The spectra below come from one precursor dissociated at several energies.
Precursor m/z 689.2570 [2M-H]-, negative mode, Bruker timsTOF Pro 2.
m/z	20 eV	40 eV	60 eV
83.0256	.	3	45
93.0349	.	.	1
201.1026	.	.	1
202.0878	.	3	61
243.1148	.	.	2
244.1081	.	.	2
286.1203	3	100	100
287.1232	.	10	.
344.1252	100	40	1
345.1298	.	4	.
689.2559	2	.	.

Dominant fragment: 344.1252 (C17H18N3O5-) at low energy, 286.1203 (C15H16N3O3-) at high energy.
fragments	344.1252 C17H18N3O5-; 286.1203 C15H16N3O3-; 202.0878 C12H12NO2-; 83.0256 C3H3N2O-
formula	C17H19N3O5
smiles	Cc1nc(C2(NC(=O)c3ccc(OCC(=O)O)cc3)CCCC2)no1
